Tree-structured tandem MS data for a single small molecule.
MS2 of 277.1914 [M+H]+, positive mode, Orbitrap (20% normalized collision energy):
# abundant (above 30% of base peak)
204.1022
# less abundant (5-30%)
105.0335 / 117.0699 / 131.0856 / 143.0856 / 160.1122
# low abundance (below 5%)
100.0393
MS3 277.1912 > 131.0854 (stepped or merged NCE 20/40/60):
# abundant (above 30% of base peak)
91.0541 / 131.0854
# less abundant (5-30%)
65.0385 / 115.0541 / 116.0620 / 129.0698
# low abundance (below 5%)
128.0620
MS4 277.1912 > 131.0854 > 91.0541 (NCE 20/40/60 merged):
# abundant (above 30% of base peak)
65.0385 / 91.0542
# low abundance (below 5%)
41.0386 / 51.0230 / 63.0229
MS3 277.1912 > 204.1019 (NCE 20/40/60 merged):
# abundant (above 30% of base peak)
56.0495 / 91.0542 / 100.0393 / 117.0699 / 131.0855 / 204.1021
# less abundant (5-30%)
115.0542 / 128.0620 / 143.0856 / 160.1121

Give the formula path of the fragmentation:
C16H25N2O2+ -(C6H14N2O2)-> C10H11+ -(C3H4)-> C7H7+
C16H25N2O2+ -(C4H11N)-> C12H14NO2+
- What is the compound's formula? C16H24N2O2
- Which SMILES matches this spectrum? C1CC(N)(c2ccccc2)CCN1C(=O)OC(C)(C)C
